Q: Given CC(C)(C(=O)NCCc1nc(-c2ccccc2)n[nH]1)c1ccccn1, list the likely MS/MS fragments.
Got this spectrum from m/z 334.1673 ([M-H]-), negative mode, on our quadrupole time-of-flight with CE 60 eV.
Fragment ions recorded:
s (30-100%):
115.042 [C8H5N-] / 158.073 [C9H8N3-]
m (5-30%):
130.065 [C9H8N-] / 157.064 / 170.072 [C10H8N3-]
CCS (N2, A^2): 182.7
